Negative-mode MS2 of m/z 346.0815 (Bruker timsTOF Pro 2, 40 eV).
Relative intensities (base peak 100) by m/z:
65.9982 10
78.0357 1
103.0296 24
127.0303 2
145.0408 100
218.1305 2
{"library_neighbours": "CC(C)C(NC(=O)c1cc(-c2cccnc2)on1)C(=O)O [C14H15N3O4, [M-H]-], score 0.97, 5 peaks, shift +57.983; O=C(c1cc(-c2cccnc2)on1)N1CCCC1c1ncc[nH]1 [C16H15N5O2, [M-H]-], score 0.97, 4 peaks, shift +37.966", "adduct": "[M-H]-", "formula": "C17H12F3N3O2", "fragments": "145.0408 C8H5N2O-, 65.9982 C3NO-", "groups": "amide, benzene ring, pyridine, trifluoromethyl", "smiles": "c1(-c2cc(C(=O)Nc3cc(C)cc(C(F)(F)F)c3)no2)cccnc1", "name": "N-[3-methyl-5-(trifluoromethyl)phenyl]-5-(pyridin-3-yl)-1,2-oxazole-3-carboxamide"}
